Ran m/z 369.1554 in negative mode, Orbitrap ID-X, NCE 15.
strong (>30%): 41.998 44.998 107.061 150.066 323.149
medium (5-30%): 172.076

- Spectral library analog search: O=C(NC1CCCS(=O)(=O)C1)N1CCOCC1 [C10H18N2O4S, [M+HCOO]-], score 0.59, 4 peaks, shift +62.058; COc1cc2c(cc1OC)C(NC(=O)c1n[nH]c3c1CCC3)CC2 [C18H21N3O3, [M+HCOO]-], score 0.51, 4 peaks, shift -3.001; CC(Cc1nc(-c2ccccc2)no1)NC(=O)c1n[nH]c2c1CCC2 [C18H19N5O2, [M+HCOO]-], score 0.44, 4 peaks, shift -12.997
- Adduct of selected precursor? [M+HCOO]-
- Anyone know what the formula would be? C18H20N4O2
- Assign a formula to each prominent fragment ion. 323.149 C18H19N4O2-; 150.066 C7H8N3O-; 107.061 C6H7N2-; 41.998 CNO-
- Key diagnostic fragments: 41.998 = cyanate
- Rings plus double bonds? 11
- Which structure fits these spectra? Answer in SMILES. Cc1ccc(N2CC(NC(=O)Nc3cccc(C)n3)CC2=O)cc1
